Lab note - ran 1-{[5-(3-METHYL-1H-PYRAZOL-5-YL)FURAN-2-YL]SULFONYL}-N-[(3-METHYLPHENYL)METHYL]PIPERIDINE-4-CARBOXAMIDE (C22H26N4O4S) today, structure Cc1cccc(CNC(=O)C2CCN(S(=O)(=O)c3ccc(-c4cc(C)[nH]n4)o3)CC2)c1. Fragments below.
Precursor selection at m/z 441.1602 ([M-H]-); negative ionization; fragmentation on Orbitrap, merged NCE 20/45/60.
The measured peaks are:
117.046:11 C7H5N2-;
145.040:16;
147.020:2;
147.056:4 C8H7N2O-;
162.043:5;
226.029:2 C8H8N3O3S-;
229.135:3 C14H17N2O-;
231.150:100 C14H19N2O-;
441.160:35 C22H25N4O4S-
